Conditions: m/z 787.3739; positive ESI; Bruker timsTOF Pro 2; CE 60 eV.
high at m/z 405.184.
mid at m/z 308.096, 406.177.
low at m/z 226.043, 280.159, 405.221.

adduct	[2M+Na]+
formula	C20H26N6S
smiles	S(Cc1nccn1C)c1nnc(CN2CCCCC2)n1Cc1ccccc1
